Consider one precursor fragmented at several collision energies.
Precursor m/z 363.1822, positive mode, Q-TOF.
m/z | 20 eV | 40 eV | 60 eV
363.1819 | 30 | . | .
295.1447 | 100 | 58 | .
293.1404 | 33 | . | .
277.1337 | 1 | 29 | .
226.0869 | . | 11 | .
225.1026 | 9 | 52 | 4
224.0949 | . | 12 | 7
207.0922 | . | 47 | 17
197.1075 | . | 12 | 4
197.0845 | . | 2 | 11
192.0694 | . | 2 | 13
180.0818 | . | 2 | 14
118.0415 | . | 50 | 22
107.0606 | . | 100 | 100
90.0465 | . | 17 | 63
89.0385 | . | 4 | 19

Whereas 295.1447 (C18H19N2O2+) is the most intense fragment under gentle conditions, 107.0606 (C6H7N2+) prevails under harsh ones.
Which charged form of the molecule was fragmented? [M+H]+. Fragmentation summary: 295.1447 C18H19N2O2+; 293.1404 C17H17N4O+; 277.1337 C18H17N2O+; 225.1026 C14H13N2O+; 224.0949 C14H12N2O+; 207.0922 C14H11N2+; 197.1075 C13H13N2+; 192.0694 C13H8N2+. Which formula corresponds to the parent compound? C21H22N4O2. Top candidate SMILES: c1cc(NC(=O)C(C)C)ccc1NC(=O)c1ccc(Cn2cccn2)cc1. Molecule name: N-[4-(2-methylpropanamido)phenyl]-4-[(1H-pyrazol-1-yl)methyl]benzamide.
